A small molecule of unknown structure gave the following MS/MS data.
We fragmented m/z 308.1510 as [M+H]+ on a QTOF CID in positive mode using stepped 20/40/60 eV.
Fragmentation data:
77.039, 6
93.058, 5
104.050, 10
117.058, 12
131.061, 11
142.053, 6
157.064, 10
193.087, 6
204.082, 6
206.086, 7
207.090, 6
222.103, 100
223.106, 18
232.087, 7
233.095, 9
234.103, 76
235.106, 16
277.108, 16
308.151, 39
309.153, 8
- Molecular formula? C17H17N5O
- Structure, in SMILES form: CNC(=O)NCc1cn(-c2ccccc2)nc1-c1ccncc1
